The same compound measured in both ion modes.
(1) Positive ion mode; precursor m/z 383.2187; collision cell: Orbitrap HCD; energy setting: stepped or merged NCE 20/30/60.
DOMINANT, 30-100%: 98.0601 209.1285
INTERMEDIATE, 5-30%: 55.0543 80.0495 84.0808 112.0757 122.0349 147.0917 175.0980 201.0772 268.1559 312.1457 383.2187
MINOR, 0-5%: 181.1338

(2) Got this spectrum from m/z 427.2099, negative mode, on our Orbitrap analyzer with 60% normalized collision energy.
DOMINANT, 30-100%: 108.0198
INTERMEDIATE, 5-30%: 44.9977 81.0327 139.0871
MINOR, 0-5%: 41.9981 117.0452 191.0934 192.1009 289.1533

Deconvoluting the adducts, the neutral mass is 382.2114 from 383.2187 as [M+H]+, 382.2117 from 427.2099 as [M+HCOO]-.
1. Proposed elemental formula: C20H26N6O2
2. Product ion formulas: from the [M+H]+ precursor, 268.1559 C15H18N5+; 209.1285 C11H17N2O2+; 98.0601 C5H8NO+; 84.0808 C5H10N+; 55.0543 C4H7+
3. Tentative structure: O=C(Nc1cnn(Cc2ccncc2)c1)C1CCCN(C(=O)N2CCCC2)C1
